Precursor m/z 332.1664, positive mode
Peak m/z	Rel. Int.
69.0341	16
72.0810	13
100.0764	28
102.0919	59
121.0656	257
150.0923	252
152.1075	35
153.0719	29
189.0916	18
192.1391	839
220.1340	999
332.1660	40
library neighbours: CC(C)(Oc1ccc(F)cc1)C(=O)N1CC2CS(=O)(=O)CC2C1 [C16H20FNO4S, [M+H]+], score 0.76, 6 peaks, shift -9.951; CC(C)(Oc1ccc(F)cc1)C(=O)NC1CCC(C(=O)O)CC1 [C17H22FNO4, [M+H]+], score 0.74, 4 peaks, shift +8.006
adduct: [M+H]+
formula: C19H22FNO3
fragments: 152.1075 C9H14NO+; 102.0919 C5H12NO+
rdbe: 9
smiles: CN(CCc1ccccc1O)C(=O)C(C)(C)Oc1ccc(F)cc1
instrument: Bruker timsTOF Pro 2
collision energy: 20 eV
ccs: 174.2
